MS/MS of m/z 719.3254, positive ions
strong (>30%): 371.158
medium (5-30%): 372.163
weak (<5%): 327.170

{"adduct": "[2M+Na]+", "formula": "C18H24N2O5", "instrument": "Bruker timsTOF Pro 2", "collision_energy": "20 eV", "ccs": "259.5"}
